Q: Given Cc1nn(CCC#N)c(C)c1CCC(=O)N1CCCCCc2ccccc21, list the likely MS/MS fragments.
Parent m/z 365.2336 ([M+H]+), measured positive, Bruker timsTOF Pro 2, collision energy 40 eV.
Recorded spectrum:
106.065  54;
109.076  128;
121.076  46;
122.084  36;
162.103  999;
312.207  21;
365.234  31
